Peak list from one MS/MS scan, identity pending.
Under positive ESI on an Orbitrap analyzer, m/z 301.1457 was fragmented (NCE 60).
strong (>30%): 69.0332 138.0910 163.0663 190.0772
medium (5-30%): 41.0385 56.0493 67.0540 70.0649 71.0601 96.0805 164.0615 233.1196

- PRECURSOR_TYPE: [M+H]+
- Computed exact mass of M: 300.1386
- Deduce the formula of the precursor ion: C16H18FN4O+
- Which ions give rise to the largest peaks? 233.1196 C12H14FN4+, 190.0772 C10H9FN3+, 138.0910 C8H12NO+, 96.0805 C6H10N+, 70.0649 C4H8N+, 69.0332 C4H5O+, 56.0493 C3H6N+, 41.0385 C3H5+
- Label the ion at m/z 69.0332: C4H5O+
- How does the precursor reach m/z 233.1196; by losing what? C4H4O
- Determine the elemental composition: C16H17FN4O
- Rings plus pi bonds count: 10
- Substructures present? amide, aniline nitrogen, benzene ring, piperazine, pyrimidine, aryl fluoride
- Candidate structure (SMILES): O=C(C1CC1)N1CCN(c2ncnc3ccc(F)cc23)CC1
